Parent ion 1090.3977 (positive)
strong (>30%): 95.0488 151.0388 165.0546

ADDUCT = [M+NH4]+
FORMULA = C48H64O27
SMILES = CC=C1C(OC2OC(CO)C(O)C(O)C2O)OC=C(C(=O)OC)C1CC(=O)OCC1OC(OCCc2ccc(OC(=O)CC3C(C(=O)OC)=COC(OC4OC(CO)C(O)C(O)C4O)C3=CC)cc2)C(O)C(O)C1O
NAME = GI-3
MAIN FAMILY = Oleaceae
INSTRUMENT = Orbitrap ID-X
COLLISION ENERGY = NCE 60%
